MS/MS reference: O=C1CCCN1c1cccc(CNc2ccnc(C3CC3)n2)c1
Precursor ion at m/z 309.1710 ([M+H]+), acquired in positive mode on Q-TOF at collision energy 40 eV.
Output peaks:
Intense (>30%): m/z 174.092 [C11H12NO+]
Moderate (5-30%): m/z 118.066 [C8H8N+] 130.066 [C9H8N+] 146.097 [C10H12N+]
Faint (<5%): m/z 91.055 [C7H7+] 129.071 [C10H9+] 131.073 [C9H9N+] 132.081 [C9H10N+]
Collision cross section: 172.5
